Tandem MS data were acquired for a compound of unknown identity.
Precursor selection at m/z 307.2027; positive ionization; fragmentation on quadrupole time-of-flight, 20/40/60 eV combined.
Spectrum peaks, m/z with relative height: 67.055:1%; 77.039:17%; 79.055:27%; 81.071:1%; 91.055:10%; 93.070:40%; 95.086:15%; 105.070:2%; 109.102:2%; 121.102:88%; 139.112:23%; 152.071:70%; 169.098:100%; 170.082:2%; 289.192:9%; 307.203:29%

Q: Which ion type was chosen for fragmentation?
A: [M+H]+
Q: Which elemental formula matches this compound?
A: C17H26N2O3
Q: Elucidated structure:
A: c1(C(C)(C)C)cc(C(=O)NC2CCOC23CCCCC3)no1
